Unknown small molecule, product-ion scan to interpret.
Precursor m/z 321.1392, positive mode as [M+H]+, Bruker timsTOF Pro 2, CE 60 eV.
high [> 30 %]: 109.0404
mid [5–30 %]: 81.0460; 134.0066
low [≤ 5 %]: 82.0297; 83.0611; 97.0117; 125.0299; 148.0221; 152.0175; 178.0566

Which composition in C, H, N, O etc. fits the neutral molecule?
C15H20N4O2S
Which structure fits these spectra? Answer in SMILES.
Cn1ccnc1C(=O)NCC(c1cccs1)N1CCOCC1
